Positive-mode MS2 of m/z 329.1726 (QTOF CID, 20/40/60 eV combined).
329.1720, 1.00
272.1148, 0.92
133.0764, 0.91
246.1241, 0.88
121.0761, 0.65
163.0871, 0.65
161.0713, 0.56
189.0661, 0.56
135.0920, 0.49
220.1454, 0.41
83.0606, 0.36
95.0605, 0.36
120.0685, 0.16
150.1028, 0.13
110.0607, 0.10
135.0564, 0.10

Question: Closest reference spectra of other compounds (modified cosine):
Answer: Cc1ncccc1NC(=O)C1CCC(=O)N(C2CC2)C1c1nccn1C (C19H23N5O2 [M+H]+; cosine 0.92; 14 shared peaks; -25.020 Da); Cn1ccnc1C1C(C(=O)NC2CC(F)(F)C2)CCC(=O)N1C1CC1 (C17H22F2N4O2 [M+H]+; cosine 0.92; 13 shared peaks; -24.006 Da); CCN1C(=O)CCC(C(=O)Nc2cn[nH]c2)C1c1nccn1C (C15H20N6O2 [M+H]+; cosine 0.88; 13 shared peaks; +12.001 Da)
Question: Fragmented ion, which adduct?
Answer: [M+H]+
Question: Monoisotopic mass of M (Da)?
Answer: 328.1648
Question: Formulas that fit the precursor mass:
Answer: C16H20N6O2 (+1.7 ppm), C10H22F2N6O4 (-5.3 ppm), C11H26FN4O4P (-6.8 ppm); 45 CHNOPSFCl formulas within 10 ppm
Question: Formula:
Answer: C16H20N6O2
Question: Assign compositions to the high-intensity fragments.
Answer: 272.1148 C13H14N5O2+, 246.1241 C13H16N3O2+, 133.0764 C8H9N2+
Question: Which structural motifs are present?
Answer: amide; lactam; imidazole; pyrazole
Question: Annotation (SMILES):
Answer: O=C1CCC(C(=O)Nc2cn[nH]c2)C(c2nccn2C)N1C1CC1
